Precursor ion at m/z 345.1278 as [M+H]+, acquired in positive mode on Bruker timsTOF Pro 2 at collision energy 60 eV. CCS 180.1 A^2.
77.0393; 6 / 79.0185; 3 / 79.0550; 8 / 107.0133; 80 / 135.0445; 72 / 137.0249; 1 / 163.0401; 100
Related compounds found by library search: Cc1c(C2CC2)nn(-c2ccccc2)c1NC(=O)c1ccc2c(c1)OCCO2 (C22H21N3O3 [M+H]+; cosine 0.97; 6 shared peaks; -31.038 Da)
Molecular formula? C18H20N2O3S
Which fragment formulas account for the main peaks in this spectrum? 163.0401 C9H7O3+, 135.0445 C8H7O2+, 107.0133 C6H3O2+, 79.0550 C6H7+, 77.0393 C6H5+
Identify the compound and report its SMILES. Cc1csc(C2CCCCN2C(=O)c2ccc3c(c2)OCCO3)n1
